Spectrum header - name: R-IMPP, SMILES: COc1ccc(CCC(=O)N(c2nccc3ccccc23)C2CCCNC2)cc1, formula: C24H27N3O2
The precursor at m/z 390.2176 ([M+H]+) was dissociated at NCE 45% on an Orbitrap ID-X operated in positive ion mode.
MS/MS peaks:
211.1232	100	C14H15N2+
84.0807	48	C5H10N+
228.1499	39	C14H18N3+
145.0760	36	C9H9N2+
121.0647	28	C8H9O+
157.0760	9	C10H9N2+
169.0763	5	C11H9N2+
390.2171	5	C24H28N3O2+
183.0921	4	C12H11N2+
246.1487	3	C15H20NO2+
56.0495	3	C3H6N+
307.1436	2	C19H19N2O2+
229.1330	2	C14H17N2O+
